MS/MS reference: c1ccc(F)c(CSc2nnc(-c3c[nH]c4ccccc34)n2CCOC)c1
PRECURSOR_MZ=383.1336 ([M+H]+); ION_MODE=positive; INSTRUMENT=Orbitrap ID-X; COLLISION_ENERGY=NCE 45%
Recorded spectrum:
59.0491 ... 131 = C3H7O+
109.0447 ... 432 = C7H6F+
143.0605 ... 27
216.0465 ... 999
325.0916 ... 92 = C17H14FN4S+
383.1335 ... 81 = C20H20FN4OS+
